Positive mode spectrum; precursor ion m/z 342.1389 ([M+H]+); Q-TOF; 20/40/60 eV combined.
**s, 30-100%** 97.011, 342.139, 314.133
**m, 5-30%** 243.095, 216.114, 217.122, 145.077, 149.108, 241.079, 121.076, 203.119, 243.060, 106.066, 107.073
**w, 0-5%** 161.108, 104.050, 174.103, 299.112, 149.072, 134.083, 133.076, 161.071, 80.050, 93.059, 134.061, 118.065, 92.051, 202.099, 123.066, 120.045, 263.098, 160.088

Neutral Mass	341.1310
Precursor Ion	C17H20N5OS+
Fragments	161.108 C10H13N2+; 149.108 C9H13N2+; 145.077 C9H9N2+; 121.076 C7H9N2+; 107.073 C7H9N+; 106.066 C7H8N+; 104.050 C7H6N+; 97.011 C5H5S+
Formula	C17H19N5OS
Rdbe	11
Groups	amide, pyridine, thiophene
Smiles	CCN(C(=O)c1cn(Cc2cccs2)nn1)C(C)c1ccncc1
